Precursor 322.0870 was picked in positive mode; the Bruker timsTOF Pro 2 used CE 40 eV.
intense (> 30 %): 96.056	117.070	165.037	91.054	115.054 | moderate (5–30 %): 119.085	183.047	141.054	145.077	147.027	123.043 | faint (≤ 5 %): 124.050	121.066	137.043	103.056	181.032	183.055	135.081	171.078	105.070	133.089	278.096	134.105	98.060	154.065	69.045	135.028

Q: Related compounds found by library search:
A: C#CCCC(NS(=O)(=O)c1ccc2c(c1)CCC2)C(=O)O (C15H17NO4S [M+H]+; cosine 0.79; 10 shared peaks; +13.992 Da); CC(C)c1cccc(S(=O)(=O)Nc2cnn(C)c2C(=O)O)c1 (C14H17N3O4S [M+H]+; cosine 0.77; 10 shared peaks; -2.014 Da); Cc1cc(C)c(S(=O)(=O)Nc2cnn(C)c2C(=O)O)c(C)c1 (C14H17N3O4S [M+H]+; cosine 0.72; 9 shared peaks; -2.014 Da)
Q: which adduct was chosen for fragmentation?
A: [M+H]+
Q: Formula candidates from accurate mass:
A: C9H10F3N7O3 (0.0 ppm), C14H15N3O4S (+4.3 ppm), C13H17ClFNO5 (+5.6 ppm); 74 CHNOPSFCl formulas within 10 ppm
Q: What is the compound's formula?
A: C14H15N3O4S
Q: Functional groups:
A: carboxylic acid, sulfonamide, benzene ring, pyrazole
Q: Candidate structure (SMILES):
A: Cn1ncc(NS(=O)(=O)c2ccc3c(c2)CCC3)c1C(=O)O
